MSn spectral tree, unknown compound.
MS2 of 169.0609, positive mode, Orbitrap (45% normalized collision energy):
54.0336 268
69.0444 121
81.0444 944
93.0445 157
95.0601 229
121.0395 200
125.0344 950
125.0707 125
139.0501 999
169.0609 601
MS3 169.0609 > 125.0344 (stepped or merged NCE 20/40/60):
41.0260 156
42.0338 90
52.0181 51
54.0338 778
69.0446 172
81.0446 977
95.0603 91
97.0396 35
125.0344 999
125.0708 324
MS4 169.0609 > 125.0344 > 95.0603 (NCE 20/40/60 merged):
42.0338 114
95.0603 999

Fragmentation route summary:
C7H9N2O3+ -(C2H4O)-> C5H5N2O2+
{"adduct": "[M+H]+", "formula": "C7H8N2O3", "smiles": "O=C(O)c1cnc2n1CCOC2"}
